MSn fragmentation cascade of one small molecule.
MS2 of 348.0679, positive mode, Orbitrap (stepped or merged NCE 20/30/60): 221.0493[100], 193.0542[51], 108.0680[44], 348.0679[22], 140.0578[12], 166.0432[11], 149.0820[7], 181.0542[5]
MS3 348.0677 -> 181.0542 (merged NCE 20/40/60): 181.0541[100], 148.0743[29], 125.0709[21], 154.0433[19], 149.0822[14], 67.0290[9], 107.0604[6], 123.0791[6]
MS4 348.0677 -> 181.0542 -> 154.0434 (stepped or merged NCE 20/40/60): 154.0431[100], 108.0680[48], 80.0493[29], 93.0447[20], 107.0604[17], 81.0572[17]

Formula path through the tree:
C15H15ClN5OS+ -(C8H6ClNO)-> C7H9N4S+ -(CHN)-> C6H8N3S+
{"adduct": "[M+H]+", "formula": "C15H14ClN5OS", "smiles": "Cc1cc(C)n2nc(SCC(=O)Nc3ccc(Cl)cc3)nc2n1"}
